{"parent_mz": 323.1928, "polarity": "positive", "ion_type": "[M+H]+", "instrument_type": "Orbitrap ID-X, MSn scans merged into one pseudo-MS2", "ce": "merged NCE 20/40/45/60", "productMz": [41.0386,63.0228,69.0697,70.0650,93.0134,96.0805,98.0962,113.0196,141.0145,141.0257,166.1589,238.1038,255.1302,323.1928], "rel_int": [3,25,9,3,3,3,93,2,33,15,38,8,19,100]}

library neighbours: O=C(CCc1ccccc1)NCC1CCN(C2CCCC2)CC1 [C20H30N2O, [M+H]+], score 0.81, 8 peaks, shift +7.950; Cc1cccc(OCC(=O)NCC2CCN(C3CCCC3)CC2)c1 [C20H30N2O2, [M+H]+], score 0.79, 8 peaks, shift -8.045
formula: C18H24F2N2O
precursor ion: C18H25F2N2O+
smiles: O=C(NCC1CCN(C2CCCC2)CC1)c1c(F)cccc1F
